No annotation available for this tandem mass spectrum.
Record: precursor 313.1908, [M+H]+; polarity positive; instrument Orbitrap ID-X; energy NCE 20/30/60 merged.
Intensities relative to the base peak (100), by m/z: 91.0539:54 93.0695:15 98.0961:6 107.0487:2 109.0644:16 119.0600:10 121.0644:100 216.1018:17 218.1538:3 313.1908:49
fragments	216.1018 C13H14NO2+, 121.0644 C8H9O+, 91.0539 C7H7+
diagnostic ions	91.0539 = benzyl/tropylium
formula	C19H24N2O2
rdbe	9
groups	methoxy, tertiary amine, benzene ring, pyridine, piperidine
smiles	COc1ccccc1CN1CCCC(COc2ccncc2)C1
